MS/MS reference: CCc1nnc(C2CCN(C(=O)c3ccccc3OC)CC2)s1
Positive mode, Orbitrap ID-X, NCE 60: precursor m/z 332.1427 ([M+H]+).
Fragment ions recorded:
77.0382 <3> (C6H5+);
79.0539 <4> (C6H7+);
91.0538 <100> (C7H7+);
95.0488 <7> (C6H7O+);
105.0442 <2>;
135.0437 <66> (C8H7O2+)
